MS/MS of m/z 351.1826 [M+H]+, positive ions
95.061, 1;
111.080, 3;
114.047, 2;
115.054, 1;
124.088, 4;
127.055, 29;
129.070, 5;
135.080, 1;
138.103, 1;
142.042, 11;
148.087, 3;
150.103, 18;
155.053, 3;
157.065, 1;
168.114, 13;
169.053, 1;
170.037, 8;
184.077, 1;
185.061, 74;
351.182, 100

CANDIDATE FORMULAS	C17H31FO2S2 (+1.1 ppm), C20H22N4O2 (+3.0 ppm), C15H22F4N4O (+6.7 ppm), C13H19FN10O (+7.4 ppm), C25H22N2 (-8.5 ppm); 45 CHNOPSFCl formulas within 10 ppm
FORMULA	C20H22N4O2
NAME	N-{3-ethyl-5H,6H,7H,8H-[1,2,4]triazolo[4,3-a]pyridin-6-yl}-3-methoxynaphthalene-2-carboxamide
SMILES	CCc1nnc2n1CC(NC(=O)c1cc3ccccc3cc1OC)CC2
INSTRUMENT	Bruker timsTOF Pro 2
COLLISION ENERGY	stepped 20/40/60 eV
CCS	188.9
